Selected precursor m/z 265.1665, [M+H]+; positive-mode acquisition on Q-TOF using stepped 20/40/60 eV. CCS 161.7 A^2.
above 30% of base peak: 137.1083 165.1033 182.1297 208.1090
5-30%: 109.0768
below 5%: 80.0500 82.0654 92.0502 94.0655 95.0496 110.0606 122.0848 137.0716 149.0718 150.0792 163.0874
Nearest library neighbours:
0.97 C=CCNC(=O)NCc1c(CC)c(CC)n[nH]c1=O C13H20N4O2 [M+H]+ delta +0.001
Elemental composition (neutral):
C13H20N4O2
Fragment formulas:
208.1090 C10H14N3O2+; 182.1297 C9H16N3O+; 165.1033 C9H13N2O+
2D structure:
C1CC1NC(=O)NCc1c(CC)c(CC)n[nH]c1=O
